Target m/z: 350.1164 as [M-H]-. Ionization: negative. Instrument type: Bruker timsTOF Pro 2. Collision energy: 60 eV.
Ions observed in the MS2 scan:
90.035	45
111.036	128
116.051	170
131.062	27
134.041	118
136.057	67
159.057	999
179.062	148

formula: C16H18FN3O5
name: 2-{4-[2-fluoro-5-(2-oxoimidazolidin-1-yl)benzoyl]morpholin-3-yl}acetic acid
smiles: O=C(O)CC1COCCN1C(=O)c1cc(N2CCNC2=O)ccc1F
